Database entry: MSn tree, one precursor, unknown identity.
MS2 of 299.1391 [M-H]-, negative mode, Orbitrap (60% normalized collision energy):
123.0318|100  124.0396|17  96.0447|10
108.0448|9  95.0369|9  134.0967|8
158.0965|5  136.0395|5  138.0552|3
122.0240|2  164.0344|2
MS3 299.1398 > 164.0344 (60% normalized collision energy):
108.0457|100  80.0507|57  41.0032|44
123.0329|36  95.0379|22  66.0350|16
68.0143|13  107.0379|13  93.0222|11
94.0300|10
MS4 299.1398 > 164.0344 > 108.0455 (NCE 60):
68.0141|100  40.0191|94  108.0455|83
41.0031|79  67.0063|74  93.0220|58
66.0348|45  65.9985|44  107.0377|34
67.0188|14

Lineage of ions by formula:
C17H19N2O3- -(C9H13N)-> C8H6NO3- -(C2O2)-> C6H6NO-
- MolecularFormula: C17H20N2O3
- Translate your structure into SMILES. c1(C(C)C)ccc(NC(=O)COc2c(C)[nH]ccc2=O)cc1
